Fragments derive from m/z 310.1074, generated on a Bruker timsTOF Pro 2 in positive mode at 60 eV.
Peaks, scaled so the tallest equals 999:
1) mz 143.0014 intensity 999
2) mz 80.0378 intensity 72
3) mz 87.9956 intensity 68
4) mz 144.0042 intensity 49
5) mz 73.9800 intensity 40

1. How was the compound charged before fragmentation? [M+H]+
2. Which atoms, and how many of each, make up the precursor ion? C13H17ClN5O2+
3. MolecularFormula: C13H16ClN5O2
4. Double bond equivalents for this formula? 8
5. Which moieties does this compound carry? amide; pyrazole; aryl chloride
6. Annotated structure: Cn1cc(Cl)c(C(=O)NC2CCCC2Oc2cn[nH]c2)n1
